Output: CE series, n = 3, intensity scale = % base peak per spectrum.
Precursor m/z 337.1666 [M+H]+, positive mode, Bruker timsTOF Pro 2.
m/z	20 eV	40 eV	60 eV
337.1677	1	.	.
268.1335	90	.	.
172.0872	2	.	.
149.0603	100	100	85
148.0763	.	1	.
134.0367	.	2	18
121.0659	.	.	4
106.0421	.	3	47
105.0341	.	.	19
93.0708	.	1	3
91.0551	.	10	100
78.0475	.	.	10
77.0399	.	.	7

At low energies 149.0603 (C9H9O2+) dominates the spectrum; 91.0551 (C7H7+) does so at high energies.
{"formula": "C19H20N4O2", "smiles": "COc1ccc(C)cc1C(=O)NC(Cn1cncn1)c1ccccc1"}
